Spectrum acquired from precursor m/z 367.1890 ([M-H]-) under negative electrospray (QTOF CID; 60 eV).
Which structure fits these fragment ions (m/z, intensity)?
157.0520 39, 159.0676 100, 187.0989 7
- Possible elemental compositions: C10H26FN10O2P (+0.2 ppm), C19H24N6O2 (+0.5 ppm), C13H29ClN6O4 (+6.5 ppm); 54 CHNOPSFCl formulas within 10 ppm
- MolecularFormula: C19H24N6O2
- Peak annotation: 187.0989 C10H11N4-, 159.0676 C8H7N4-, 157.0520 C8H5N4-
- IHD? 11
- What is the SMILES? c12ccc(NC(=O)CCCc3nc(CCC)no3)cn1c(C1CCC1)nn2
